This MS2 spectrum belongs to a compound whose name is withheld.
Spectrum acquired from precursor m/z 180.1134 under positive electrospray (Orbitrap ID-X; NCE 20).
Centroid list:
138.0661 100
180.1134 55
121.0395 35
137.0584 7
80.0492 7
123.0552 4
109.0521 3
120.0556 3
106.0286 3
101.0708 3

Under [M+H]+, neutral M equals 180.1134 - 1.0073 = 179.1061 Da.
My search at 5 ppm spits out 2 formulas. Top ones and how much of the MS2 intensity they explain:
C9H13N3O +1.5 ppm, 100%
C6H14FN3O2 -4.9 ppm, 2%
With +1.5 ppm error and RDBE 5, C9H13N3O fits the fragments better than the alternatives.
Breaking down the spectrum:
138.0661 C6H8N3O+, loss of propene (C3H6)
137.0584 C6H7N3O+, loss of C3H7
123.0552 C6H7N2O+, loss of C3H7N
121.0395 C6H5N2O+, loss of C3H9N
80.0492 C5H6N+, loss of C4H8N2O
Identity: iproniazid, C9H13N3O, structure CC(C)NNC(=O)c1ccncc1.
